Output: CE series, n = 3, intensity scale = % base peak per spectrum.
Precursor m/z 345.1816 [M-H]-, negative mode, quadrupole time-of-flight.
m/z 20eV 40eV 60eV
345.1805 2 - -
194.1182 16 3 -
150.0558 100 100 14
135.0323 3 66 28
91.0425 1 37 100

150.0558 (C8H8NO2-) rules the low-energy spectrum, and 91.0425 (C6H5N-) rules the high-energy one.
FORMULA	C19H26N2O4
SMILES	COC(=O)c1cccc(NC(=O)C2(CC(=O)NC(C)C)CCCC2)c1
